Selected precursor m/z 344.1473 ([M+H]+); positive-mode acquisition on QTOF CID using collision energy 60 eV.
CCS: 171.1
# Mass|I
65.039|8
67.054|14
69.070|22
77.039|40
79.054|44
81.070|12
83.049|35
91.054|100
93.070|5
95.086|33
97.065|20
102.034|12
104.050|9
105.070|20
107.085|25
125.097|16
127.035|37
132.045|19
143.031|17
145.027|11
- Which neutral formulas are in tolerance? C13H30NO3PS2 (-1.3 ppm), C17H20F3NO3 (+1.4 ppm), C15H17N7O3 (+2.1 ppm), C13H22N5O4P (-2.7 ppm); 54 CHNOPSFCl formulas within 10 ppm
- Suggest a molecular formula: C17H20F3NO3
- Annotated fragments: 127.035 C7H5F2+, 91.054 C7H7+, 83.049 C5H7O+, 79.054 C6H7+, 77.039 C6H5+
- Informative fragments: 77.039 = phenyl
- Structure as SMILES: CC1(C)C(NC(=O)COc2ccccc2C(F)(F)F)C2CCOC21
